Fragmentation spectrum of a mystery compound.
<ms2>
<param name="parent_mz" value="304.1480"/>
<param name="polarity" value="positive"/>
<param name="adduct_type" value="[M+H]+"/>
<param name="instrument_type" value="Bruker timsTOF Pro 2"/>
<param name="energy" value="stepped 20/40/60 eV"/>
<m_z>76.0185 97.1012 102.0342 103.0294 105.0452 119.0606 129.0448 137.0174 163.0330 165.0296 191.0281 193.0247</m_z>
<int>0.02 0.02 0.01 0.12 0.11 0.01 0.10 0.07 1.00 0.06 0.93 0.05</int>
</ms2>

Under [M+H]+, neutral M equals 304.1480 - 1.0073 = 303.1407 Da.
Within 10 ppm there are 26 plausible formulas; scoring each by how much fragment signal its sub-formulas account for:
C16H21N3OS +0.6 ppm, 96%
C15H23ClFNO2 +1.9 ppm, 81%
C14H23FNO3P +2.5 ppm, 79%
Since C16H21N3OS explains more fragment intensity than any rival, it was chosen (+0.6 ppm, RDBE 8).
Fragment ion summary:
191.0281 C9H7N2OS+, loss of C7H15N
163.0330 C8H7N2S+, loss of C8H15NO
137.0174 C6H5N2S+, loss of C10H17NO
105.0452 C6H5N2+, loss of C10H17NOS
103.0294 C6H3N2+, loss of C10H19NOS
Fragment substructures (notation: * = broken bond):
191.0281 *C(=O)C(C)Sc1cc(C#N)ccn1
163.0330 *C(C)Sc1cc(C#N)ccn1
137.0174 *Sc1cc(C#N)ccn1
105.0452 *c1cc(C#N)ccn1
Our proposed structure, CC(Sc1cc(C#N)ccn1)C(=O)NC1CCCCC1C, matches the formula C16H21N3OS.
